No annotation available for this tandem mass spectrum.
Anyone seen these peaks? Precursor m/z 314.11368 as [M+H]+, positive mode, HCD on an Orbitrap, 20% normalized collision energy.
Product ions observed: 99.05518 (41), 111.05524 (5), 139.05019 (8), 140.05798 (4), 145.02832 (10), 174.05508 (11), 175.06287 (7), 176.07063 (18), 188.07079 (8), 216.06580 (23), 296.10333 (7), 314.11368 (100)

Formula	C16H15N3O4
Smiles	Cc1cc(NC(=O)COc2cccc3c(=O)n(C)ccc23)no1
